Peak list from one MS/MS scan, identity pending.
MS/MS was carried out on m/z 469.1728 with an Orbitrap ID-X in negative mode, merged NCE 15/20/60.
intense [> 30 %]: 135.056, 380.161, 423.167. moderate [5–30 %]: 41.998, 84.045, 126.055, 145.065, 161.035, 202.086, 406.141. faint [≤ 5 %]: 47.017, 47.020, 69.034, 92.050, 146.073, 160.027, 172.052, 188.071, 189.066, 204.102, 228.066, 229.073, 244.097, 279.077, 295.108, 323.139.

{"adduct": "[M+HCOO]-", "neutral_mass": "424.1747", "formula": "C22H24N4O5", "rdbe": "13", "smiles": "COc1ccc(C2C(C(=O)Nc3cccc(C(=O)NC(N)=O)c3)CCC(=O)N2C)cc1"}
